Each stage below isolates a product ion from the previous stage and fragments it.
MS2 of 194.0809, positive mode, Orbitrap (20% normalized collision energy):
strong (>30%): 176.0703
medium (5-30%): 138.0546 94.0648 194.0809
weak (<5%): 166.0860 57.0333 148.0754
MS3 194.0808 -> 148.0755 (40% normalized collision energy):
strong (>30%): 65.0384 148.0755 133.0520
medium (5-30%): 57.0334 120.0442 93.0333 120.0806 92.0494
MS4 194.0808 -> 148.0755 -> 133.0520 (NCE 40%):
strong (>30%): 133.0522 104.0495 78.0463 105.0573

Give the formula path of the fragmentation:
C10H12NO3+ -(CH2O2)-> C9H10NO+ -(CH3)-> C8H7NO+
Which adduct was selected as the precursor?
[M+H]+
Formula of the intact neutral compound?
C10H11NO3
Predicted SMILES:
CCC(=O)Nc1cccc(C(=O)O)c1
